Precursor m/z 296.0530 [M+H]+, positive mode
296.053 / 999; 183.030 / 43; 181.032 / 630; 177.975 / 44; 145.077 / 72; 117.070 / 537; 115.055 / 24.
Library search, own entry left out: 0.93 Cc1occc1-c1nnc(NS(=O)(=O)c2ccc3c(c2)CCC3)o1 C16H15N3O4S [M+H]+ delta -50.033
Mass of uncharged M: 295.0449
Anyone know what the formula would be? C12H13N3O2S2
Write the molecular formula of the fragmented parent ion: C12H14N3O2S2+
Peak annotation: 181.032 C9H9O2S+; 177.975 C3H4N3O2S2+; 117.070 C9H9+
Sum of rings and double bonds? 8
Structure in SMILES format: Cc1nnc(NS(=O)(=O)c2ccc3c(c2)CCC3)s1
Instrument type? Bruker timsTOF Pro 2
Energy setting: 20 eV
CCS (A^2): 165.5
